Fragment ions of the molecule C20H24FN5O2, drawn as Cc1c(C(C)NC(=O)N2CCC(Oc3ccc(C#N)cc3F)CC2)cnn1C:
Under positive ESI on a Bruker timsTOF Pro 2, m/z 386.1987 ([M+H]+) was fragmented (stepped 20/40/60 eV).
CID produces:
strong (>30%): 123.092 386.200 [C20H25FN5O2+] 97.077 [C5H9N2+] 166.098 [C8H12N3O+]
medium (5-30%): 247.088 [C13H12FN2O2+]
weak (<5%): 70.030 [C3H4NO+] 82.066 [C5H8N+]
CCS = 189.4
